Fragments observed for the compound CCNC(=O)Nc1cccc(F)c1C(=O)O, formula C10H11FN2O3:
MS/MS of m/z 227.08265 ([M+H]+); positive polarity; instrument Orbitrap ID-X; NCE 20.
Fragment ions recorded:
(138.03455,1.00) "C7H5FNO+";(156.04504,0.15) "C7H7FNO2+";
(182.08086,0.05)
